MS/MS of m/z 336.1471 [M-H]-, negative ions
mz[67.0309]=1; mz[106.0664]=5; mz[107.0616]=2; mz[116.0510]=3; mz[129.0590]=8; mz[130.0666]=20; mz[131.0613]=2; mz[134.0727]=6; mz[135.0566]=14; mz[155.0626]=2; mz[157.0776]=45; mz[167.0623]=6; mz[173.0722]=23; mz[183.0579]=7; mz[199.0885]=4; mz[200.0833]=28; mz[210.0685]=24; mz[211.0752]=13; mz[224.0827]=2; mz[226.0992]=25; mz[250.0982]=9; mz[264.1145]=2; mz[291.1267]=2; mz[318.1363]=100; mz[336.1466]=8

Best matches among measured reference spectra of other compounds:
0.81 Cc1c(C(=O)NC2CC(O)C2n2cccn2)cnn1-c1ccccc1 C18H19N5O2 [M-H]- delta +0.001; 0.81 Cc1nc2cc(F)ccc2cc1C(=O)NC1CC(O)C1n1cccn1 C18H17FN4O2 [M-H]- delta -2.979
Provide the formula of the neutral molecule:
C18H19N5O2
Exercise: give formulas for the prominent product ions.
318.1363 C18H16N5O-, 200.0833 C11H10N3O-, 157.0776 C10H9N2-
What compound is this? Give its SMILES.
Cc1ccccc1-n1cc(C(=O)NC2CC(O)C2n2cccn2)cn1
Instrument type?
Bruker timsTOF Pro 2
Which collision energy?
20/40/60 eV combined
CCS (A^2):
186.2
